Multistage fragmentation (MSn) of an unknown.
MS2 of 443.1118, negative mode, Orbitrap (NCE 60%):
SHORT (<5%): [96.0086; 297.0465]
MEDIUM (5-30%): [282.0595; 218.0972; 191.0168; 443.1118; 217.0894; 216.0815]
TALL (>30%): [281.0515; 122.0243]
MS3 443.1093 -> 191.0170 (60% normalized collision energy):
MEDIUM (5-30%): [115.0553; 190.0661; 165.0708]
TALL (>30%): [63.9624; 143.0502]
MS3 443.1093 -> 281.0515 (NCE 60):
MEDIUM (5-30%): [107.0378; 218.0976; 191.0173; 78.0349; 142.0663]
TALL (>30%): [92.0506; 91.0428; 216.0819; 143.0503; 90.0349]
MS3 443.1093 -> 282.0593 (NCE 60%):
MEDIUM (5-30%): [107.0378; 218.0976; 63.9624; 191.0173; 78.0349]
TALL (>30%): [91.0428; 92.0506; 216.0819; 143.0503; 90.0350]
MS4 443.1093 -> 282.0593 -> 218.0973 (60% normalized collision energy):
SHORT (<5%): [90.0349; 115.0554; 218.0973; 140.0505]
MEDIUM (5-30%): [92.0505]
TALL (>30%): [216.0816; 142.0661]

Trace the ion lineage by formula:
C22H23N2O4S2- -(C12H16N2O2S)-> C10H7O2S-
C22H23N2O4S2- -(C6H12NO2S)-> C16H11NO2S-
C22H23N2O4S2- -(C6H11NO2S)-> C16H12NO2S-
{"adduct": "[M-H]-", "formula": "C22H24N2O4S2", "name": "N-{4-[(cyclohexylamino)sulfonyl]phenyl}-2-naphthalenesulfonamide", "smiles": "O=S(=O)(Nc1ccc(S(=O)(=O)NC2CCCCC2)cc1)c1ccc2ccccc2c1"}
